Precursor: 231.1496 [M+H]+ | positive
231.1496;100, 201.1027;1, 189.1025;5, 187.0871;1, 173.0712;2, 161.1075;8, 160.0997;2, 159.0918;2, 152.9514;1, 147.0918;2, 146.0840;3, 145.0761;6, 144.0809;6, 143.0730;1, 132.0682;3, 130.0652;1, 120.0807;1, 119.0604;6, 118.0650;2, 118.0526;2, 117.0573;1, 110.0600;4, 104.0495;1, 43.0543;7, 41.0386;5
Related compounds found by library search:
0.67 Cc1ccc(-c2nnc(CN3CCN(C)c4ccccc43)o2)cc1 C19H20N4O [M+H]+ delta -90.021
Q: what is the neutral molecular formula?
C14H18N2O
Fragmentation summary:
161.1075 C10H13N2+, 145.0761 C9H9N2+, 144.0809 C10H10N+, 119.0604 C7H7N2+, 43.0543 C3H7+
Class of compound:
Organoheterocyclic compounds / Pyrazolopyridines
Detected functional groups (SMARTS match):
ketone; pyridine; pyrazole
Suggested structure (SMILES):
CC(C)C(=O)c1c(C(C)C)nn2ccccc12
Compound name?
ibudilast
Which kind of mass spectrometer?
Orbitrap ID-X
CE:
NCE 20/45/60 merged
